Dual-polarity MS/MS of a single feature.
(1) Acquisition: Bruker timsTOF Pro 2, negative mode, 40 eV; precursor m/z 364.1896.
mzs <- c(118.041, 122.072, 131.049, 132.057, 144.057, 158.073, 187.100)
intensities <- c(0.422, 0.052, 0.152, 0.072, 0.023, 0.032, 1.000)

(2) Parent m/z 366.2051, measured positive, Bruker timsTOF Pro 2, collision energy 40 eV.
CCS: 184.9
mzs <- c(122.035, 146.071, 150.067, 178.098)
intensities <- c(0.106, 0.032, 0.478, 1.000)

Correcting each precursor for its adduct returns 365.1969 from 364.1896 as [M-H]-, 365.1978 from 366.2051 as [M+H]+.
{"formula": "C19H23N7O", "fragments": "from the [M-H]- precursor, 187.100 C10H11N4-, 158.073 C9H8N3-, 132.057 C7H6N3-, 122.072 C6H8N3-, 118.041 C6H4N3-", "smiles": "CCn1nc(NC(=O)N2CCN(c3ccc(C#N)cn3)CC2)cc1C1CC1", "name": "4-(5-cyanopyridin-2-yl)-N-(5-cyclopropyl-1-ethyl-1H-pyrazol-3-yl)piperazine-1-carboxamide"}
